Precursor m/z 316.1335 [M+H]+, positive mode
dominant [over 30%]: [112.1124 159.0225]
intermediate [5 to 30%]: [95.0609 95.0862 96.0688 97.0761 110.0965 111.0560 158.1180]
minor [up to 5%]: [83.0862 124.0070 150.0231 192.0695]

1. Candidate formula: C13H21N3O4S
2. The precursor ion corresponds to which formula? C13H22N3O4S+
3. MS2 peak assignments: 159.0225 C5H7N2O2S+, 112.1124 C7H14N+, 96.0688 C5H8N2+
4. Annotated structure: Cc1n[nH]c(C)c1S(=O)(=O)N1CCCCCCC1C(=O)O
5. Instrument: Bruker timsTOF Pro 2
6. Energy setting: 40 eV
7. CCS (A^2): 171.4
